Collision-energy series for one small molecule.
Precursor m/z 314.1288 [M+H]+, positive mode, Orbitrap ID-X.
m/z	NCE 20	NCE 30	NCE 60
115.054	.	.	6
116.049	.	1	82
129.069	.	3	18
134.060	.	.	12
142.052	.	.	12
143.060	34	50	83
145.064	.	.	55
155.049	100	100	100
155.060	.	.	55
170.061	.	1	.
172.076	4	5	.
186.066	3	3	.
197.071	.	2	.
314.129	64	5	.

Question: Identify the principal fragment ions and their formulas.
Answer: 155.049 C11H7O+, 143.060 C9H7N2+, 142.052 C9H6N2+, 129.069 C10H9+, 116.049 C8H6N+
Question: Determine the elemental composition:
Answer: C20H15N3O
Question: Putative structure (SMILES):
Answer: c1cccc2c(C(=O)NN=Cc3c[nH]c4ccccc34)cccc12
